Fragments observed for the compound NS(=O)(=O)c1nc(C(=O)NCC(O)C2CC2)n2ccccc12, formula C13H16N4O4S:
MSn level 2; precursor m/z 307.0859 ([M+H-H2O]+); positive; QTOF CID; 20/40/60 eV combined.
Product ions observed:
(307.0871,28), (290.0590,47), (226.0985,100), (224.0122,16), (169.0748,11), (145.0393,22)
(117.0439,19), (106.0289,17), (105.0448,12), (90.0339,19), (78.0346,42)
CCS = 163.0
